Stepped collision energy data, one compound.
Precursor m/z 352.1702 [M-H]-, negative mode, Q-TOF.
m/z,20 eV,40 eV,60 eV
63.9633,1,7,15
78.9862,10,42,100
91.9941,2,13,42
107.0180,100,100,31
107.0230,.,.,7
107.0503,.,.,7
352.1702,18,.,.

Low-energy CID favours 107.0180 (C3H7O2S-), whereas high-energy CID favours 78.9862 (CH3O2S-).
FORMULA	C17H27N3O3S
SMILES	CC(CN1CCN(c2ccccc2)CC1)NC(=O)C(C)S(C)(=O)=O
